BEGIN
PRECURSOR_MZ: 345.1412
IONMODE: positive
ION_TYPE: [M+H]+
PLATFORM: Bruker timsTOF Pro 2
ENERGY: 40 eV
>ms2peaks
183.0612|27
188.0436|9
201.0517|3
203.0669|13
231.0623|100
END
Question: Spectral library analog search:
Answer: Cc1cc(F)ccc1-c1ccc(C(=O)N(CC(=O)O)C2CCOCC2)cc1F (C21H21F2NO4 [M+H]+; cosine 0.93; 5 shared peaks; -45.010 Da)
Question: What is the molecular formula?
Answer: C19H18F2N2O2
Question: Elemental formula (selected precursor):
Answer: C19H19F2N2O2+
Question: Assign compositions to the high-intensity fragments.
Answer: 231.0623 C14H9F2O+; 203.0669 C13H9F2+; 201.0517 C13H7F2+; 188.0436 C12H6F2+
Question: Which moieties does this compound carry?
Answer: amide, benzene ring, pyrrolidine, aryl fluoride
Question: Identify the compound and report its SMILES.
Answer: Cc1cc(F)ccc1-c1ccc(C(=O)N2CCC(C(N)=O)C2)cc1F
Question: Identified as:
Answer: 1-{2,4'-difluoro-2'-methyl-[1,1'-biphenyl]-4-carbonyl}pyrrolidine-3-carboxamide
